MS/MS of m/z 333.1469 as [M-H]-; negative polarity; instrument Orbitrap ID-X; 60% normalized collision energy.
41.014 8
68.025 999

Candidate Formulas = C18H18N6O (-0.1 ppm), C17H28ClFOS (+2.5 ppm), C9H24ClFN6O4 (+3.0 ppm), C17H22N2O5 (+3.9 ppm); 24 CHNOPSFCl formulas within 5 ppm
Formula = C18H18N6O
Fragments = 68.025 C2H2N3-
Smiles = Cc1ncc(C(=O)Nc2ccc(Cn3cncn3)cc2)c(C2CC2)n1
